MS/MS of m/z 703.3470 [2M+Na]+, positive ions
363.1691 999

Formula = C20H24N2O3
Fragments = 363.1691 C20H24N2NaO3+
Instrument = Bruker timsTOF Pro 2
Collision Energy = 60 eV
Ccs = 270.1
